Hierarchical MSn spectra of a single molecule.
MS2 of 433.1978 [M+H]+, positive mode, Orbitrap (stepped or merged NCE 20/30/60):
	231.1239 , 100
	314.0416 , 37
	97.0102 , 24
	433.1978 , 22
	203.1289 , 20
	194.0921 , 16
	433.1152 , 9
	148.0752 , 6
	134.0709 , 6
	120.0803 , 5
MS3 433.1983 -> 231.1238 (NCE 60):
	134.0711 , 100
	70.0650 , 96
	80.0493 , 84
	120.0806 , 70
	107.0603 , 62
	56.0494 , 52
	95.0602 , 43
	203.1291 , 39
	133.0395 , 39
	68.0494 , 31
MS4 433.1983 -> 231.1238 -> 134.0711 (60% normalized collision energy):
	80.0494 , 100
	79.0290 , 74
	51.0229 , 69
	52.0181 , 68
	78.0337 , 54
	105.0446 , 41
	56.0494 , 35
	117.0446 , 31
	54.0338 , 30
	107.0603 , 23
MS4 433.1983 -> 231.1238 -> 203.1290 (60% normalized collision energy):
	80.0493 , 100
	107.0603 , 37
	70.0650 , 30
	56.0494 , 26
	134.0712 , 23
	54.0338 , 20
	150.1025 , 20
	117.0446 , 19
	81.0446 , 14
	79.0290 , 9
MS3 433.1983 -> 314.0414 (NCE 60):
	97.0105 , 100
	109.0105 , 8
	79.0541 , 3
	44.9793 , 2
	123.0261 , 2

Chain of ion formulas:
C23H25N6O3+ -(C11H10N2O2)-> C12H15N4O+ -(C5H7NO)-> C7H8N3+
C23H25N6O3+ -(C11H10N2O2)-> C12H15N4O+ -(CO)-> C11H15N4+
What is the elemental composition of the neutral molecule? C23H24N6O3
Structure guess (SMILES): COc1ccccc1-c1ccc(=O)n(C2CN(C(=O)c3ccc(N4CCCC4)nn3)C2)n1
